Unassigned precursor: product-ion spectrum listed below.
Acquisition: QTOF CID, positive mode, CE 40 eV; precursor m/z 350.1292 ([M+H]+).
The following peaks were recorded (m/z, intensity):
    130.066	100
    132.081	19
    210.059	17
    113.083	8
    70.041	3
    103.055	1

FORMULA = C15H19N5O3S
GROUPS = amide; sulfonamide; benzene ring
SMILES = CN(Cc1nnc[nH]1)C(=O)C1Cc2ccccc2CN1S(C)(=O)=O
